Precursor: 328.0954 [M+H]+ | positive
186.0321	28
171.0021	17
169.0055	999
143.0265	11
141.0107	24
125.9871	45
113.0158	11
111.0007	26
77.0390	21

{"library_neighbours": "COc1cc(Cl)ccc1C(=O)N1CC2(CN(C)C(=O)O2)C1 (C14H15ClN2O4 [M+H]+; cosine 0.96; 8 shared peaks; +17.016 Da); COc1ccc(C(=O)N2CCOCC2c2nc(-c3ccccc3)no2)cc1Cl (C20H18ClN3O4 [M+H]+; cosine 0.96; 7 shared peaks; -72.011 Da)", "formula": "C15H18ClNO5", "fragments": "169.0055 C8H6ClO2+; 125.9871 C6H3ClO+", "name": "2-[4-(2-chloro-4-methoxybenzamido)oxan-4-yl]acetic acid", "smiles": "C1CC(CC(=O)O)(NC(=O)c2ccc(OC)cc2Cl)CCO1", "instrument": "Bruker timsTOF Pro 2", "collision_energy": "40 eV", "ccs": "170.2"}
